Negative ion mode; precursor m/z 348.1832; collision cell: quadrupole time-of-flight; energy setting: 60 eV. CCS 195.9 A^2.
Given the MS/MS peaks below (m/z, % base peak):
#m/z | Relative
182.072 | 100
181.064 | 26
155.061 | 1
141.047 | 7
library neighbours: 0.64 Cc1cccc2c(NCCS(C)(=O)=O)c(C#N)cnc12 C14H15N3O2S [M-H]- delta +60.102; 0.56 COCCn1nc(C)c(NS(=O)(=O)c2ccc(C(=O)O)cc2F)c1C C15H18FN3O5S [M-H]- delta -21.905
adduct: [M-H]-
formula: C20H23N5O
fragments: 182.072 C11H8N3-
smiles: COCCn1nc(C)c(CNc2c(C#N)cnc3c(C)cccc23)c1C
